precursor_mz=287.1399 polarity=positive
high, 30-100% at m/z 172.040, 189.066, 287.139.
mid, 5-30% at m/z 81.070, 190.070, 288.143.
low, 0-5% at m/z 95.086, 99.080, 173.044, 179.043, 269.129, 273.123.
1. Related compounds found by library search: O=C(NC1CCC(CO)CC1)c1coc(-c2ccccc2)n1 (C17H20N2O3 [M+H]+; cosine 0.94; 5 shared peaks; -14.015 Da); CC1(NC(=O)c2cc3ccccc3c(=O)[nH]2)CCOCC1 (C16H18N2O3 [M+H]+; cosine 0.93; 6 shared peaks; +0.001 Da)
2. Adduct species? [M+H]+
3. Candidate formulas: C14H23O4P (-2.7 ppm), C16H18N2O3 (+3.1 ppm), C11H19ClN6O (+6.1 ppm), C13H22N2O3S (-8.7 ppm); 30 CHNOPSFCl formulas within 10 ppm
4. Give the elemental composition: C16H18N2O3
5. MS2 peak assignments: 189.066 C10H9N2O2+, 172.040 C10H6NO2+, 81.070 C6H9+
6. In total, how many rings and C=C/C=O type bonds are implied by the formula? 9
7. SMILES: CC(CO)(NC(=O)c1ocnc1-c1ccccc1)C1CC1
8. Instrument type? Bruker timsTOF Pro 2
9. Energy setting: 20 eV
10. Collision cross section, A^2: 164.8
